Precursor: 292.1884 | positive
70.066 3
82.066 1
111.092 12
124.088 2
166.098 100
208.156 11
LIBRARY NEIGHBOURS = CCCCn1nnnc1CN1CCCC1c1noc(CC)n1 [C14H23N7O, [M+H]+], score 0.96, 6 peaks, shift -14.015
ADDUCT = [M+H]+
FORMULA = C13H21N7O
SMILES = n1(CCCC)nnnc1CN1CCCC1c1noc(C)n1
NAME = 1-butyl-5-{[2-(5-methyl-1,2,4-oxadiazol-3-yl)pyrrolidin-1-yl]methyl}-1H-1,2,3,4-tetrazole
INSTRUMENT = Bruker timsTOF Pro 2
COLLISION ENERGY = 20 eV
CCS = 168.6
